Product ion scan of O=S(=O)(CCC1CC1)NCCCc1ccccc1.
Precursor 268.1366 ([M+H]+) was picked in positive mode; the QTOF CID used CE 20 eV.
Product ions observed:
69.070 (31), 91.055 (100), 119.086 (33), 136.113 (49), 150.059 (21), 159.120 (3), 176.143 (4), 204.175 (17), 268.137 (41)
Collision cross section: 154.0
